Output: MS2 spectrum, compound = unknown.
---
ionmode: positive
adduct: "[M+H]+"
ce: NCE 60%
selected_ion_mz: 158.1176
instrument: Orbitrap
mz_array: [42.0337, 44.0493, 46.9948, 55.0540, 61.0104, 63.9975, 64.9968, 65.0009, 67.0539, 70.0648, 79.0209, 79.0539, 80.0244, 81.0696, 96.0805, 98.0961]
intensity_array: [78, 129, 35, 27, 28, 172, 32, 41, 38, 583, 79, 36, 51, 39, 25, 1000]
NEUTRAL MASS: 157.1103
PRECURSOR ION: C8H16NO2+
FRAGMENTS: 98.0961 C6H12N+, 70.0648 C4H8N+, 44.0493 C2H6N+
NEUTRAL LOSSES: C2H4O2 (acetic acid) to 98.0961, C4H8O2 (C4H8O2) to 70.0648
FORMULA: C8H15NO2
RDBE: 2
GROUPS: carboxylic acid; tertiary amine; piperidine
SMILES: CN1CCCCC1CC(=O)O
